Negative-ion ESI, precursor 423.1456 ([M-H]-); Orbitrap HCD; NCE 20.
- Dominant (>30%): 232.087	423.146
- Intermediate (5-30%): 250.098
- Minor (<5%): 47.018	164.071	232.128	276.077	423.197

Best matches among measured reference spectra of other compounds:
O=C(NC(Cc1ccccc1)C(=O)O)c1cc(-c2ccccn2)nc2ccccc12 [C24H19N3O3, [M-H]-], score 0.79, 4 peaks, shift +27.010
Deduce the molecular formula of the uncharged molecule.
C25H20N4O3
Assign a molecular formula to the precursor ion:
C25H19N4O3-
Which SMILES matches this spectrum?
CCOC(=O)c1cccc(NC(=O)c2cnc(-c3ccccc3)nc2-c2ccncc2)c1
Compound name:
ETHYL 3-[2-PHENYL-4-(PYRIDIN-4-YL)PYRIMIDINE-5-AMIDO]BENZOATE
